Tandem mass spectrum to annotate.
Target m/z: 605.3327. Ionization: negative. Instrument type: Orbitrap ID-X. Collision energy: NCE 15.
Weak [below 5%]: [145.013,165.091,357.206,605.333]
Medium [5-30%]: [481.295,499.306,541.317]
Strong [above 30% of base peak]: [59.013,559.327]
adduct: [M+HCOO]-
formula: C32H48O8
smiles: CC(=O)OC(C)(C)CCC(=O)C(C)(O)C1C(O)CC2(C)C3CC=C4C(CC(O)C(=O)C4(C)C)C3(C)C(=O)CC12C
name: Dihydrocucurbitacin b
reported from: Bryonia alba, Wilbrandia ebracteata, among others
